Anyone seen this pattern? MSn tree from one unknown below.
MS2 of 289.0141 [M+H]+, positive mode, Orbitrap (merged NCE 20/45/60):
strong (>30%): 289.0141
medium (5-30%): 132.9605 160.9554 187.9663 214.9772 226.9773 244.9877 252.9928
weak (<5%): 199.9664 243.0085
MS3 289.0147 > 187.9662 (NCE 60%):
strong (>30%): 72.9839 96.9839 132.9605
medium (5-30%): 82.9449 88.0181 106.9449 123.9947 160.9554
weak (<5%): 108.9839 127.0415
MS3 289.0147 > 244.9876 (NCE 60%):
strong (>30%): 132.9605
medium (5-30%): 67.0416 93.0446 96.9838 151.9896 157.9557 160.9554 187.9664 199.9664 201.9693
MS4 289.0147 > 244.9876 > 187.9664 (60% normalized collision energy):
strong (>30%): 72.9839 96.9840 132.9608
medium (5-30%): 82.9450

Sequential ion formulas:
C11H11Cl2N2O3+ -(C4H7NO2)-> C7H4Cl2NO+
C11H11Cl2N2O3+ -(C2H4O)-> C9H7Cl2N2O2+ -(C2H3NO)-> C7H4Cl2NO+
Formula: C11H10Cl2N2O3
Smiles: OC1CN(c2nc3cc(Cl)cc(Cl)c3o2)CC1O
Name: 1-(5,7-dichloro-1,3-benzoxazol-2-yl)pyrrolidine-3,4-diol
